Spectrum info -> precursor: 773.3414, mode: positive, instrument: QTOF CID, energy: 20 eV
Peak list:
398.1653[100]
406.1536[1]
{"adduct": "[2M+Na]+", "neutral_mass": "375.1758", "formula": "C20H23F2N3O2"}
